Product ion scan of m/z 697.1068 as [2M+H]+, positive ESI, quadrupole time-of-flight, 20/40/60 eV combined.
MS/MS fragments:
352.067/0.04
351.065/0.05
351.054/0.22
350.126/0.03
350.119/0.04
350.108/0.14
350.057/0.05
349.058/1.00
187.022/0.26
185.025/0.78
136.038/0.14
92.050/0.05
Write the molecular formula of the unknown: C16H13ClN2O5
Parent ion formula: C32H27Cl2N4O10+
Which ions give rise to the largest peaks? 349.058 C16H14ClN2O5+; 136.038 C7H6NO2+; 92.050 C6H6N+
Degrees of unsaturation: 11
Q: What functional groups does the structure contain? amide; nitro; benzene ring; aryl chloride
Candidate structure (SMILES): O=C(Cc1ccccc1[N+](=O)[O-])Nc1cc2c(cc1Cl)OCCO2
